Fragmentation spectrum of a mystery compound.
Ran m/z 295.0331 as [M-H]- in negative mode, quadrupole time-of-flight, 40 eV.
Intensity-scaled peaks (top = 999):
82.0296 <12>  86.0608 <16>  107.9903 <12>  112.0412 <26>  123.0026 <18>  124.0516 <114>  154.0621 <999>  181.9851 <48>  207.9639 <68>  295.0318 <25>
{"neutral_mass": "296.0402", "precursor_ion": "C11H11N4O2S2-", "fragments": "207.9639 C7H2N3OS2-; 181.9851 C6H4N3S2-", "neutral_losses": "C4H9NO (morpholine) to 207.9639", "formula": "C11H12N4O2S2", "rdbe": "8", "groups": "urea; morpholine; thiophene", "smiles": "C1COCCN1C(=O)Nc1nnc(-c2ccsc2)s1", "name": "N-[5-(thiophen-3-yl)-1,3,4-thiadiazol-2-yl]morpholine-4-carboxamide"}
